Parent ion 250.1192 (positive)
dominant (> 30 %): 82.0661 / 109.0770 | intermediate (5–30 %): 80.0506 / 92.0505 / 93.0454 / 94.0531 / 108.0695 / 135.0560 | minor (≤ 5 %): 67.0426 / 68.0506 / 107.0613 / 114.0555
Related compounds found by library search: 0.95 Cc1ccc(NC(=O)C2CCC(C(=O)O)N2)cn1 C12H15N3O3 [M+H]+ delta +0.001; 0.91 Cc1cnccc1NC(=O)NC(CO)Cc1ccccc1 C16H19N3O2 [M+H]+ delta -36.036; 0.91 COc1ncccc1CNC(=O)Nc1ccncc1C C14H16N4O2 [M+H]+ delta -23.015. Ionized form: [M+H]+. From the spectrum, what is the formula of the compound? C12H15N3O3. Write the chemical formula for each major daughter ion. 135.0560 C7H7N2O+, 109.0770 C6H9N2+, 93.0454 C5H5N2+, 92.0505 C6H6N+, 82.0661 C5H8N+. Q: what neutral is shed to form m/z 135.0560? C5H9NO2. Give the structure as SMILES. C1(C(=O)O)CCC(C(=O)Nc2cncc(C)c2)N1. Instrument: Bruker timsTOF Pro 2. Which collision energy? 60 eV. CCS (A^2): 156.9.
